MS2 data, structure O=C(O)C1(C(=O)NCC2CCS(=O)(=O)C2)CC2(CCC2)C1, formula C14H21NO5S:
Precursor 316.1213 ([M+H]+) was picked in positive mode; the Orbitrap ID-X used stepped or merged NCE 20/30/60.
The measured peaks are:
<moz>67.0539 77.0383 91.0538 93.0696 95.0487 121.0646 133.0315 150.0582 270.1156 298.1108 316.1209</moz>
<ab>4 10 45 73 51 27 10 4 100 16 11</ab>
<assignment>"C5H7+" "C6H5+" "C7H7+" "C7H9+" "C6H7O+" "C8H9O+" "C5H9O2S+" "C5H12NO2S+" "C13H20NO3S+" "C14H20NO4S+" "C14H22NO5S+"</assignment>
